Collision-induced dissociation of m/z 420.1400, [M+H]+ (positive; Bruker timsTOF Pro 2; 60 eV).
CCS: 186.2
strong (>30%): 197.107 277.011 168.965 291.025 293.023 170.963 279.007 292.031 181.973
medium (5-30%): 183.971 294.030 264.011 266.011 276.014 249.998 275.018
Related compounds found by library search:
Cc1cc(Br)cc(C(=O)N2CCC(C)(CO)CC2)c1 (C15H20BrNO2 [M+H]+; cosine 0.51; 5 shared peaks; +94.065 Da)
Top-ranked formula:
C19H26BrN5O
Seeing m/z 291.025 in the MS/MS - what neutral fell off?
C7H15NO
Output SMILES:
CCN(CC)C(=O)C(C)N1CCn2c(Cc3cccc(Br)c3)nnc2C1
